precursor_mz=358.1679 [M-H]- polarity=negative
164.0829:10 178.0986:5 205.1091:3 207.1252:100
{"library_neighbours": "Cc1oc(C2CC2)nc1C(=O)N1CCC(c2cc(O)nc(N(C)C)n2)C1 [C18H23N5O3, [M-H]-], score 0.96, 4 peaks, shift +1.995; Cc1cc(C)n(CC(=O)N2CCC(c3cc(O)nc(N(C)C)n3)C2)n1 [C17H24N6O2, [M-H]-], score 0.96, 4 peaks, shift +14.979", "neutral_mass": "359.1758", "candidate_formulas": "C18H22FN5O2 (-1.6 ppm), C18H27F2NO2S (+5.9 ppm), C18H31ClNO2P (-8.1 ppm), C10H27ClFN9S (-8.6 ppm); 50 CHNOPSFCl formulas within 10 ppm", "formula": "C18H22FN5O2", "precursor_ion": "C18H21FN5O2-", "smiles": "CN(C)c1nc(O)cc(C2CCN(C(=O)CCc3cncc(F)c3)C2)n1", "instrument": "Bruker timsTOF Pro 2", "collision_energy": "40 eV", "ccs": "194.9"}
